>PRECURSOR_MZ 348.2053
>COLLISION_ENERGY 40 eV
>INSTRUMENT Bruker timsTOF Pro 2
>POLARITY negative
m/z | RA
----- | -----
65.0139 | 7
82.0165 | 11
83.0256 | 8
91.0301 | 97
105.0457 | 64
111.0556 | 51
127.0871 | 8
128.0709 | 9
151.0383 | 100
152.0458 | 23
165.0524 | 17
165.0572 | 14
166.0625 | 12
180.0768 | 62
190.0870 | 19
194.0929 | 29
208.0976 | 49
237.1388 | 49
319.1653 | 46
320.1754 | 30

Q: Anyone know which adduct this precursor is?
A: [M-H]-
Q: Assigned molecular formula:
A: C17H27N5O3
Q: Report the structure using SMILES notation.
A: CCOc1cc(C(=O)N2CCN(C(=O)C3CCCN3C)CC2C)n[nH]1
